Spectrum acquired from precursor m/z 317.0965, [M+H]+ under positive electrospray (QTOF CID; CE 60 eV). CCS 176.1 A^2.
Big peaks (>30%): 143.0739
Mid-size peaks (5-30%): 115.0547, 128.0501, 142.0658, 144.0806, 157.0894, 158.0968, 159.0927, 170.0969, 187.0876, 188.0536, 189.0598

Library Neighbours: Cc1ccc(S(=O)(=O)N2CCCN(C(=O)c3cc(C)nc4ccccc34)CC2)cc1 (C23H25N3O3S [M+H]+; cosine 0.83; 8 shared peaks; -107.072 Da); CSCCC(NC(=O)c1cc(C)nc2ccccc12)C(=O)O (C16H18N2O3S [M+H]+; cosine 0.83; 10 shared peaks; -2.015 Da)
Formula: C16H16N2O3S
Fragments: 187.0876 C11H11N2O+, 159.0927 C10H11N2+, 143.0739 C10H9N+, 142.0658 C10H8N+, 128.0501 C9H6N+
Smiles: Cc1cc(C(=O)NC2(C(=O)O)CCSC2)c2ccccc2n1
